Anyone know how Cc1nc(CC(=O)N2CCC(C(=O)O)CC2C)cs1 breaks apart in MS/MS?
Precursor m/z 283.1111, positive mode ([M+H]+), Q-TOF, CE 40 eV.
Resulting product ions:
ProductMz:
112.022 126.092 144.102 70.996 98.097 83.086 140.017 108.081
norm. int.:
1.00 0.35 0.21 0.16 0.12 0.04 0.03 0.03
ion:
[C5H6NS+] [C7H12NO+] [C7H14NO2+] - [C6H12N+] [C6H11+] [C6H6NOS+] [C7H10N+]
